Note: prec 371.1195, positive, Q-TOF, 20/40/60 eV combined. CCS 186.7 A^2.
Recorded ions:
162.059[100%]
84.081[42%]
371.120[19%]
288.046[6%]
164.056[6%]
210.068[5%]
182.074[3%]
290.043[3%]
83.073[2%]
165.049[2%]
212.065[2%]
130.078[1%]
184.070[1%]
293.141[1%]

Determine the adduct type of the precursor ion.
[M+H]+
What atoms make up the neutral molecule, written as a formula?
C17H23ClN2O3S
SMILES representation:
CS(=O)(=O)N1CCCCC1C(=O)N1CCC(c2ccc(Cl)cc2)C1
Compound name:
2-[3-(4-chlorophenyl)pyrrolidine-1-carbonyl]-1-methanesulfonylpiperidine
